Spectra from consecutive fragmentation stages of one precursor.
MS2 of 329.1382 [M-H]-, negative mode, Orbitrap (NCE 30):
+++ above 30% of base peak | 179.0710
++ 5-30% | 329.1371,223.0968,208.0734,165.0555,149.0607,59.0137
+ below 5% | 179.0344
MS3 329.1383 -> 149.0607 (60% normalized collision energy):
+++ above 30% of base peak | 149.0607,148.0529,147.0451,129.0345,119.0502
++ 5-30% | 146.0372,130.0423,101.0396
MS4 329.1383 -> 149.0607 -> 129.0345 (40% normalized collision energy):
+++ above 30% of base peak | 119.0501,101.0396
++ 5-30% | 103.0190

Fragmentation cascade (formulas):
C19H21O5- -(C10H12O3)-> C9H9O2- -(H4O)-> C9H5O-
Neutral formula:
C19H22O5
Compound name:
3-(4-hydroxy-3-methoxyphenyl)propyl 3-(4-hydroxyphenyl)propanoate
Which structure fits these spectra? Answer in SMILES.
COc1cc(CCCOC(=O)CCc2ccc(O)cc2)ccc1O
Which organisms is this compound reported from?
Dendrobium plicatile
